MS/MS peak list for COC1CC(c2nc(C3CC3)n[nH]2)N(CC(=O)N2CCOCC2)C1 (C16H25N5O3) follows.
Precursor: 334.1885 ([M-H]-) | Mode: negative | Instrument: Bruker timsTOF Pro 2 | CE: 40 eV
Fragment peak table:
94.0277:5 121.0638:15 134.0707:8 158.0709:11 162.0669:10 185.0851:21 187.0996:46 219.1259:100
